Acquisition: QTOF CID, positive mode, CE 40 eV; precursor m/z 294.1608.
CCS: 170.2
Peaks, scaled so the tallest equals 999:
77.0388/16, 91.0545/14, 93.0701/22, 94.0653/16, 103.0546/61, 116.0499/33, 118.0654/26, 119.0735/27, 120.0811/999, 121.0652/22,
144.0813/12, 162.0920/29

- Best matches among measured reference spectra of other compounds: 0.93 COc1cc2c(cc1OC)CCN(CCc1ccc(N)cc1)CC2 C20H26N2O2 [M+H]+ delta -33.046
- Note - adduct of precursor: [M+H]+
- Neutral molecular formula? C18H19N3O
- Fragment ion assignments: 120.0811 C8H10N+; 116.0499 C8H6N+; 103.0546 C8H7+
- Substructures: amide, secondary amine, nitrile, benzene ring
- Best-matching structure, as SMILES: CC(=O)Nc1ccc(CCNCc2cccc(C#N)c2)cc1
